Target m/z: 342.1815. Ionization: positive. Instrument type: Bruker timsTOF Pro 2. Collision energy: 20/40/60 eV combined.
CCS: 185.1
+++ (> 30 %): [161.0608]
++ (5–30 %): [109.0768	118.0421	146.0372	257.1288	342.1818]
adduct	[M+H]+
formula	C19H23N3O3
smiles	COc1ccc2oc(CNC3CCOC3c3cnn(C)c3C)cc2c1
